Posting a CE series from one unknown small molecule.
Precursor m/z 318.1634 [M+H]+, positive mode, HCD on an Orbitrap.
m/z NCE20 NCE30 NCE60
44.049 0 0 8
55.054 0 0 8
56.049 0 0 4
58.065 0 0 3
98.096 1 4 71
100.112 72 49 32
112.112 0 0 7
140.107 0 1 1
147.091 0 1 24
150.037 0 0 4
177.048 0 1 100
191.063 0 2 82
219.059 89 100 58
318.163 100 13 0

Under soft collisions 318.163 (C17H24N3OS+) leads; under hard collisions 177.048 (C9H9N2S+) leads.
fragments	219.059 C11H11N2OS+, 191.063 C10H11N2S+, 177.048 C9H9N2S+, 147.091 C9H11N2+, 100.112 C6H14N+, 98.096 C6H12N+
formula	C17H23N3OS
smiles	Cc1cc2nc(SCC(=O)N3CCCCCC3)[nH]c2cc1C
